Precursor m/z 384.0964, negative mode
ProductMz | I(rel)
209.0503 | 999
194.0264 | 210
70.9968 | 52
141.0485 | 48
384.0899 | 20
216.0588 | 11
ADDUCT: [M-H]-
NEUTRAL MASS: 385.1031
FORMULA: C18H19N5OS2
SMILES: s1c(N(C)C)nc(C)c1C(=O)Nc1nnc(C2(c3ccccc3)CC2)s1
INSTRUMENT: Bruker timsTOF Pro 2
COLLISION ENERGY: 40 eV
CCS: 204.4
